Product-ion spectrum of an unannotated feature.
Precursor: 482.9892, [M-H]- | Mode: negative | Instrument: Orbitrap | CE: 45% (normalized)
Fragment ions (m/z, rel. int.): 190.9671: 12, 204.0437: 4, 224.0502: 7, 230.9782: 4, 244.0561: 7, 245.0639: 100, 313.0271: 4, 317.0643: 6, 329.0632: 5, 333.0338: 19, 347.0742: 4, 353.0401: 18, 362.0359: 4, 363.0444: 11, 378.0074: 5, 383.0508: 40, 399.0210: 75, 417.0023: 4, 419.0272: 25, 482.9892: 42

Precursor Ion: C19H11Cl2F2N4O3S-
Fragments: 417.0023 C18H8ClF2N4O2S-, 245.0639 C12H7F2N4-
Formula: C19H12Cl2F2N4O3S
Groups: alcohol, aniline nitrogen, sulfonamide, benzene ring, pyrimidine, aryl fluoride, aryl chloride
Smiles: Nc1ncc(C#Cc2c(F)ccc(NS(=O)(=O)c3cc(Cl)cc(CO)c3Cl)c2F)cn1
Name: GCN2-IN-6
